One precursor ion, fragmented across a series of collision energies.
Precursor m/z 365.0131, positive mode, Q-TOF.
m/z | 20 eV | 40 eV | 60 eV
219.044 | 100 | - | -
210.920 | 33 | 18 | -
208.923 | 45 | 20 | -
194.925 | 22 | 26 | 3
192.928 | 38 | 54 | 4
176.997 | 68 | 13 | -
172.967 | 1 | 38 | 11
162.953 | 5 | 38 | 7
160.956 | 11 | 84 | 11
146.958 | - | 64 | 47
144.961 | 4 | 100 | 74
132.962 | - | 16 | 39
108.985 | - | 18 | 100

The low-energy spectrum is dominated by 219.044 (C7H11N2O4S+), the high-energy spectrum by 108.985 (C6H2Cl+).
{"adduct": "[M+H]+", "fragments": "219.044 C7H11N2O4S+; 208.923 C6H3Cl2O2S+; 192.928 C6H3Cl2OS+; 144.961 C6H3Cl2+; 108.985 C6H2Cl+", "formula": "C13H14Cl2N2O4S", "smiles": "CC(C)N1C(=O)CC(NS(=O)(=O)c2c(Cl)cccc2Cl)C1=O"}
